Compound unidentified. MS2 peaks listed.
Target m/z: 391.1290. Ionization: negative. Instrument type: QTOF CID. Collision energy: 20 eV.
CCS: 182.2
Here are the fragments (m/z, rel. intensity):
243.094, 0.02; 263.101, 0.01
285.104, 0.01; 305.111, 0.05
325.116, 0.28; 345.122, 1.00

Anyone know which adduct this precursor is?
[M+HCOO]-
Formula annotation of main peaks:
345.122 C16H17F4N2O2-, 325.116 C16H16F3N2O2-, 305.111 C16H15F2N2O2-
Peak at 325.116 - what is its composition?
C16H16F3N2O2-
Which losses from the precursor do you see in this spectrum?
CH2O2 (formic acid from the adduct) to 345.122
Assigned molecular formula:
C16H18F4N2O2
Please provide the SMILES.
c1c(F)cc(C)cc1C(=O)N1CC(NC(C)=O)CCC1C(F)(F)F
